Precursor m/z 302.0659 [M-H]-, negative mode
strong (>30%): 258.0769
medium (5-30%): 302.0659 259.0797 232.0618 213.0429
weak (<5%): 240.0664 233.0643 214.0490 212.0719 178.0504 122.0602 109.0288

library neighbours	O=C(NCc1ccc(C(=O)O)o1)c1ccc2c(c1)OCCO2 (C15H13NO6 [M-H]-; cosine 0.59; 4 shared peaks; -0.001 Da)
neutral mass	303.0743
candidate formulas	C11H17F4NS2 (-2.2 ppm), C15H13NO6 (-3.7 ppm), C8H18NO9P (+4.2 ppm), C11H9N7O4 (+5.2 ppm), C9H19Cl2N3O4 (-6.9 ppm); 50 CHNOPSFCl formulas within 10 ppm
formula	C15H13NO6
fragments	258.0769 C14H12NO4-, 232.0618 C12H10NO4-
smiles	c1(C(=O)NCc2ccc(C(=O)O)o2)cccc2c1OCCO2
instrument	Bruker timsTOF Pro 2
collision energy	20 eV
ccs	190.5
